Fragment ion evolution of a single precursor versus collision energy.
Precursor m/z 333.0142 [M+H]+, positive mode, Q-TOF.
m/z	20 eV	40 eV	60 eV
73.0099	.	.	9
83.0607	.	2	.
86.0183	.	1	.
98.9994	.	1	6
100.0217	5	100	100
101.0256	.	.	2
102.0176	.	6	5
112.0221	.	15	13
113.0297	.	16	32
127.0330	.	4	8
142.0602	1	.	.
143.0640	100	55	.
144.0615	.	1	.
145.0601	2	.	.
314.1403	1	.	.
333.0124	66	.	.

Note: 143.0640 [C6H11N2S+] is the top peak at low CE, replaced by 100.0217 [C4H6NS+] once the energy is high.
FRAGMENTS: 143.0640 C6H11N2S+; 113.0297 C5H7NS+; 112.0221 C5H6NS+; 100.0217 C4H6NS+
FORMULA: C12H13ClN2O3S2
SMILES: Cc1ncsc1CN(C)S(=O)(=O)c1cccc(Cl)c1O
NAME: 3-chloro-2-hydroxy-N-methyl-N-[(4-methyl-1,3-thiazol-5-yl)methyl]benzene-1-sulfonamide
